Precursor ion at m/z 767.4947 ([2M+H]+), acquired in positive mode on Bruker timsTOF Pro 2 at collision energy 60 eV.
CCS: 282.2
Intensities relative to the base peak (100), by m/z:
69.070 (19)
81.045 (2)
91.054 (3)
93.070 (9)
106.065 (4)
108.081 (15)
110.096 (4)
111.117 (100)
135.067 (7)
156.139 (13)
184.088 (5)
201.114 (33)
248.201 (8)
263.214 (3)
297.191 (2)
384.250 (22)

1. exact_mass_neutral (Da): 383.2434
2. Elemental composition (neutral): C20H29N7O
3. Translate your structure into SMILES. CC1(C(=O)NC2CC3(C2)CC(Nc2ccc4nnnn4n2)C3)CCCCCC1
